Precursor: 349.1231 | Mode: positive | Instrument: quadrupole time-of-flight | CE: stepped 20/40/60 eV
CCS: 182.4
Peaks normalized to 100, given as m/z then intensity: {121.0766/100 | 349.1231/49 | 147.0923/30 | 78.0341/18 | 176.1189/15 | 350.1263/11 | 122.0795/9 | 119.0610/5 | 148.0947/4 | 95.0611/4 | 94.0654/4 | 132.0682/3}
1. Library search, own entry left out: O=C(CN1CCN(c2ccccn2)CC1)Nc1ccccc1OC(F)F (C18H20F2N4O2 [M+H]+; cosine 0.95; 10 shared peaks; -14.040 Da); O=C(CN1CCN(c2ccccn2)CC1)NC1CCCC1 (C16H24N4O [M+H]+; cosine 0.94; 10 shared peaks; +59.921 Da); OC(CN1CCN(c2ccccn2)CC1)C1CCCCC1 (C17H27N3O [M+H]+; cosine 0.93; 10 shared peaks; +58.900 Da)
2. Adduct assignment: [M+H]+
3. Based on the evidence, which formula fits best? C17H18ClFN4O
4. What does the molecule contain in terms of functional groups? amide, tertiary amine, benzene ring, pyridine, piperazine, aryl fluoride, aryl chloride
5. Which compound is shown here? N-(3-chloro-4-fluorophenyl)-2-[4-(pyridin-2-yl)piperazin-1-yl]acetamide
6. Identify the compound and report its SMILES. O=C(CN1CCN(c2ccccn2)CC1)Nc1ccc(F)c(Cl)c1
